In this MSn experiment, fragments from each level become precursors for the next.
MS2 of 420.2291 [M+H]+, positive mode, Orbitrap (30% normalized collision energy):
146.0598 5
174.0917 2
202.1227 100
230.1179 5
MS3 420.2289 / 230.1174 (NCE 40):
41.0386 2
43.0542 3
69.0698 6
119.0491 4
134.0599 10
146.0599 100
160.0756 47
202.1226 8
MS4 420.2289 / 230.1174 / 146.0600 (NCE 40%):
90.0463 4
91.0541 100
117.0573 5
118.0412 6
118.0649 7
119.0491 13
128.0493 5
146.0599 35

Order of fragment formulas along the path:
C25H30N3O3+, minus C11H14N2O gives C14H16NO2+, minus C5H8O gives C9H8NO+
Formula	C25H29N3O3
Smiles	COc1ccc2[nH]cc(CCNC(=O)C(CC(C)C)N3Cc4ccccc4C3=O)c2c1
Name	EiM08-27871
